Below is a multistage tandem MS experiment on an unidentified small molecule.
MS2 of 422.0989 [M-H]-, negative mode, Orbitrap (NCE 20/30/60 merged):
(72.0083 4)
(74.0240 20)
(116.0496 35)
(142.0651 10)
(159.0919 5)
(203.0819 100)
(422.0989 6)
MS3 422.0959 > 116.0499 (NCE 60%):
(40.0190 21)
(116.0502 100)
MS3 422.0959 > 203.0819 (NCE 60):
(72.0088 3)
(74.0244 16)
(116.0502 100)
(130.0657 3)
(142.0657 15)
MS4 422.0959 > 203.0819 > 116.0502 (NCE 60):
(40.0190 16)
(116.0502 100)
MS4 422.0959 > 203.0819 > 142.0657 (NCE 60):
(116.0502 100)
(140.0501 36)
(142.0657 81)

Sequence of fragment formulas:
C22H17FN3O3S- -(C14H11FN2O3S)-> C8H6N-
C22H17FN3O3S- -(C11H6FNOS)-> C11H11N2O2- -(C3H5NO2)-> C8H6N-
C22H17FN3O3S- -(C11H6FNOS)-> C11H11N2O2- -(CH3NO2)-> C10H8N-
Formula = C22H18FN3O3S
Smiles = O=C(Cc1csc(-c2ccc(F)cc2)n1)NC(Cc1c[nH]c2ccccc12)C(=O)O
